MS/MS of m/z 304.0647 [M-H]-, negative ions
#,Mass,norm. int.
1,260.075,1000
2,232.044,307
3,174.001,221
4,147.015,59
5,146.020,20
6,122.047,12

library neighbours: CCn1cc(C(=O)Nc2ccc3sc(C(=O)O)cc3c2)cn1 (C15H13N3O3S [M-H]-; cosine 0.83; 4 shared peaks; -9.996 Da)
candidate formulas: C15H15NO4S (-0.7 ppm), C10H16ClN5O2S (+2.1 ppm), C9H18Cl2FN3O3 (+3.4 ppm); 51 CHNOPSFCl formulas within 10 ppm
formula: C15H15NO4S
fragments: 260.075 C14H14NO2S-, 232.044 C12H10NO2S-, 174.001 C9H4NOS-
smiles: COC1(C(=O)Nc2ccc3sc(C(=O)O)cc3c2)CCC1
name: 5-(1-methoxycyclobutaneamido)-1-benzothiophene-2-carboxylic acid
instrument: Bruker timsTOF Pro 2
collision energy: stepped 20/40/60 eV
ccs: 193.8
